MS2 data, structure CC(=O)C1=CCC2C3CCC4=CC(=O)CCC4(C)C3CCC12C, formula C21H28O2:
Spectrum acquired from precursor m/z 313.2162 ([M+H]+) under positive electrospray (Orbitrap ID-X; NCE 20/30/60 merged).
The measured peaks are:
MODERATE (5-30%): 43.018 [C2H3O+] 79.054 [C6H7+] 81.070 [C6H9+] 93.070 [C7H9+] 105.070 [C8H9+] 119.085 [C9H11+] 123.080 [C8H11O+] 135.080 [C9H11O+] 217.159 [C15H21O+] 295.207
MAJOR (30-100%): 97.065 [C6H9O+] 109.065 [C7H9O+] 313.217 [C21H29O2+]
